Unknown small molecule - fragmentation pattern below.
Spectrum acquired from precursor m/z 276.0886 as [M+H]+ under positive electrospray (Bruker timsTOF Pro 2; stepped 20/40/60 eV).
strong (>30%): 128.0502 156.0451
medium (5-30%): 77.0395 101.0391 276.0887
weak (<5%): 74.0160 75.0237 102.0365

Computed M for [M+H]+: 276.0886 - 1.0073 = 275.0813
Accurate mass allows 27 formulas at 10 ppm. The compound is C15H9N5O (+2.2 ppm, 14 rings plus double bonds).
Working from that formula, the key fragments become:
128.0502 C9H6N+, loss of C6H4N4O
77.0395 C6H5+, loss of C9H5N5O; phenyl
The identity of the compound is c1cnc2c(-c3nc(-c4cnccn4)no3)cccc2c1, formula C15H9N5O.
